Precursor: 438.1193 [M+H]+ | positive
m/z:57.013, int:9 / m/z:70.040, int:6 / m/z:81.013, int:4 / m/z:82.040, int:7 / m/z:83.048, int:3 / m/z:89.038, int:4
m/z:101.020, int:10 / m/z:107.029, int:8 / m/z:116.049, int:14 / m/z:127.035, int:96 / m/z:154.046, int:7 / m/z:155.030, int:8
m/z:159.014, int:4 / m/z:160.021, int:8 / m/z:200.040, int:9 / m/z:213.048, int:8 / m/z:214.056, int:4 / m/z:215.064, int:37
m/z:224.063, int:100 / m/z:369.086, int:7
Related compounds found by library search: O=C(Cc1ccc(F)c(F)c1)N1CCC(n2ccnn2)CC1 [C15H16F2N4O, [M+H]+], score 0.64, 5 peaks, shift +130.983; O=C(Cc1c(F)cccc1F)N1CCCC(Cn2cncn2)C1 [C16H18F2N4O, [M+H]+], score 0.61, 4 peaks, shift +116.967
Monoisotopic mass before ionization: 437.1122
Based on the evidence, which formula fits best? C22H17F2N5OS
Formula, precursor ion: C22H18F2N5OS+
Annotated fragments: 369.086 C20H15F2N2OS+, 224.063 C10H8F2N3O+, 215.064 C12H11N2S+, 213.048 C12H9N2S+, 160.021 C9H6NS+, 155.030 C8H5F2O+, 127.035 C7H5F2+, 82.040 C3H4N3+
Moieties: alcohol, nitrile, benzene ring, thiazole, aryl fluoride
Compound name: Isavuconazole
Q: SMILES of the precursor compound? CC(c1nc(-c2ccc(C#N)cc2)cs1)C(O)(Cn1cncn1)c1cc(F)ccc1F
Which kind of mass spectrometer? Orbitrap ID-X, MSn scans merged into one pseudo-MS2
Energy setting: stepped or merged NCE 20/30/40/60
